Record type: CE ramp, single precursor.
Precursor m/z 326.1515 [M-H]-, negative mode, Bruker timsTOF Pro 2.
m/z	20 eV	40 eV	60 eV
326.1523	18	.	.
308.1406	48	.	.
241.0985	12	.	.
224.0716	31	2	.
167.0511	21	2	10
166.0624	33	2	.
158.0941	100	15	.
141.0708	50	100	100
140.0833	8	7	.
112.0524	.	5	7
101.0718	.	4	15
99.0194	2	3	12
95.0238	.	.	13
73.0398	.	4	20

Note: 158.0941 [C6H12N3O2-] is the top peak at low CE, replaced by 141.0708 [C11H9-] once the energy is high.
{"fragments": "308.1406 C18H18N3O2-; 241.0985 C14H13N2O2-; 224.0716 C14H10NO2-; 167.0511 C12H7O-; 166.0624 C7H8N3O2-; 158.0941 C6H12N3O2-; 141.0708 C11H9-; 101.0718 C4H9N2O-", "formula": "C18H21N3O3", "smiles": "CCN(CC(N)=O)C(=O)CNC(=O)Cc1cccc2ccccc12", "name": "N-(carbamoylmethyl)-N-ethyl-2-[2-(naphthalen-1-yl)acetamido]acetamide"}
